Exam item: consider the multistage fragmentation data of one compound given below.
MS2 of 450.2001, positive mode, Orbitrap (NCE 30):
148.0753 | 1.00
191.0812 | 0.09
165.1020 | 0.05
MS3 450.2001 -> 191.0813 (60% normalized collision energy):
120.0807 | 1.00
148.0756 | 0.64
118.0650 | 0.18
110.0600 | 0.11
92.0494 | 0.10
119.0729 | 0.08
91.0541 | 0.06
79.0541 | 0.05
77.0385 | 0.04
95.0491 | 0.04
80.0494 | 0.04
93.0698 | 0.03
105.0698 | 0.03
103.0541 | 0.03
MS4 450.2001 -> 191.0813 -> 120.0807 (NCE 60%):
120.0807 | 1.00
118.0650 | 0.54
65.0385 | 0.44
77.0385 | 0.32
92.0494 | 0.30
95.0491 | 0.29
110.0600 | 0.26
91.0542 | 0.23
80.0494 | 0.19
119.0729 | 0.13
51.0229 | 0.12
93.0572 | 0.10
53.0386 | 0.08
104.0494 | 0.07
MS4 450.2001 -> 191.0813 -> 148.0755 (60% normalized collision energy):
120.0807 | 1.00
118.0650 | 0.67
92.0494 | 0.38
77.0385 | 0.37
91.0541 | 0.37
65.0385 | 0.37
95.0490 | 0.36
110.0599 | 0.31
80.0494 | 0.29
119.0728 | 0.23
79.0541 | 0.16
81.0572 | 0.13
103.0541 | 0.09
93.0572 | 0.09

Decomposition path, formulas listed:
C23H27F3N3O3+ -(C13H16F3NO)-> C10H11N2O2+ -(C2HNO2)-> C8H10N+
C23H27F3N3O3+ -(C13H16F3NO)-> C10H11N2O2+ -(CHNO)-> C9H10NO+
1. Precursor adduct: [M+H]+
2. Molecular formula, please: C23H26F3N3O3
3. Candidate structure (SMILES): O=C(NCc1cc2c([nH]c1=O)CCC2)NC(c1cccc(C(F)(F)F)c1)C1CCOCC1
